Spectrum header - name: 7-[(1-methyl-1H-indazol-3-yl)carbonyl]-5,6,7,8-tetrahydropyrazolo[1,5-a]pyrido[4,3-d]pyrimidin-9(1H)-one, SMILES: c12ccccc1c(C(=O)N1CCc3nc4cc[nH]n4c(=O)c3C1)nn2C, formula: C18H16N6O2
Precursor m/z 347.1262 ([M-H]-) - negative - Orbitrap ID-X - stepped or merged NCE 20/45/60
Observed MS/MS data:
41.998 (216) (CNO-) | 131.061 (91) (C8H7N2-) | 132.045 (54) | 132.056 (33) (C7H6N3-) | 160.051 (736) (C8H6N3O-) | 174.066 (70) (C9H8N3O-) | 215.056 (28) (C10H7N4O2-) | 347.126 (999) (C18H15N6O2-)
